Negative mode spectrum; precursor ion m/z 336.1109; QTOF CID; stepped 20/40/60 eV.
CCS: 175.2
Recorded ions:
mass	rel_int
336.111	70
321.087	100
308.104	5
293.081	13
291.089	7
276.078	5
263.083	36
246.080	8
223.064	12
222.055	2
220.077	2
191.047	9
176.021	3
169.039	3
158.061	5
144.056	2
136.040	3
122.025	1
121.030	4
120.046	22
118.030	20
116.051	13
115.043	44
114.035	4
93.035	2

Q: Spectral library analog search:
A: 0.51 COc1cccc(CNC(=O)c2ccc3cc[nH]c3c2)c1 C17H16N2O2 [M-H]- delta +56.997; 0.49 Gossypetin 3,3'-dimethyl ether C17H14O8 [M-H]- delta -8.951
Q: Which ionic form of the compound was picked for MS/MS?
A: [M-H]-
Q: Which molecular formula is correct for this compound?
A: C17H15N5O3
Q: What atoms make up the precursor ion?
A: C17H14N5O3-
Q: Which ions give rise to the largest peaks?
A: 321.087 C16H11N5O3-, 291.089 C16H11N4O2-, 191.047 C9H7N2O3-, 120.046 C7H6NO-, 118.030 C7H4NO-, 116.051 C8H6N-, 115.043 C8H5N-, 114.035 C8H4N-
Q: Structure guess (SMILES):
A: CN(Cc1ccc([N+](=O)[O-])cc1)C(=O)c1cccc(-n2ccnn2)c1
